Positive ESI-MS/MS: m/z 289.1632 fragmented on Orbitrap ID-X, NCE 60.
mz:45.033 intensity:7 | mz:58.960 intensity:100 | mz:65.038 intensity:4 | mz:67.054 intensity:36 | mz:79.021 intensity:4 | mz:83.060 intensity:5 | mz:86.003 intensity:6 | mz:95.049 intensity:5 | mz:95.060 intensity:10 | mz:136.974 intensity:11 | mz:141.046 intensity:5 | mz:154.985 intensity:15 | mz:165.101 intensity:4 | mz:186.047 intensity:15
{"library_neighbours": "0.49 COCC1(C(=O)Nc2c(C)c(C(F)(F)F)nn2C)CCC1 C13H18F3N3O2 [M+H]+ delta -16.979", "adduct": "[M+Na]+", "neutral_mass": "266.1743", "formula": "C13H22N4O2", "smiles": "n1(C(C)(C)C)cc(C(=O)NCC2CCCCO2)nn1"}
